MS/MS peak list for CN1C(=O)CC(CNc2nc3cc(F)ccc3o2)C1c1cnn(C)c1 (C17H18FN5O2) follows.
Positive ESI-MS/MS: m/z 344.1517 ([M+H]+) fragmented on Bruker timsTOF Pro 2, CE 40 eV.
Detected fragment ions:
Big peaks | 180.114 / 165.047 / 161.072 / 149.072 / 135.093 / 133.077 / 121.077
Mid-size peaks | 192.114 / 123.092 / 118.066 / 110.061 / 95.061 / 94.066
Small peaks | 164.119 / 134.061 / 132.045 / 119.062 / 108.081 / 106.066 / 104.050
Ion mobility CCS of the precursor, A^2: 181.3
